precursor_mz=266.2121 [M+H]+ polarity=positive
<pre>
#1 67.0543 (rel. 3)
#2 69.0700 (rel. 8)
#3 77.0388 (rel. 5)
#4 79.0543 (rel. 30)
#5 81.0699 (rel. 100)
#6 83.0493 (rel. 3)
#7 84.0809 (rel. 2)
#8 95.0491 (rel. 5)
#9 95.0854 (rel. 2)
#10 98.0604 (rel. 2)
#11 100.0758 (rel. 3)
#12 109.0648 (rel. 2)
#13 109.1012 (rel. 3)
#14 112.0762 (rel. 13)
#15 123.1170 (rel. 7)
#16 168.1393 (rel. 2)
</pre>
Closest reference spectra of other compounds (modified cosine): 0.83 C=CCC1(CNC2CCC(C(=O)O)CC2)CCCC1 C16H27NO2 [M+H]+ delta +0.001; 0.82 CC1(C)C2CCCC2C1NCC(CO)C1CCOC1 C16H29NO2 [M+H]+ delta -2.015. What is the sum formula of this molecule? C16H27NO2. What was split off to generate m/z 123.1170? C7H13NO2. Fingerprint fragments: 69.0700 = prenyl cation. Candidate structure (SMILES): CC(C)=CC1C(C(=O)NC2CCC(O)CC2)C1(C)C. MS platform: Bruker timsTOF Pro 2. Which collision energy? 40 eV. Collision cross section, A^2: 166.9.
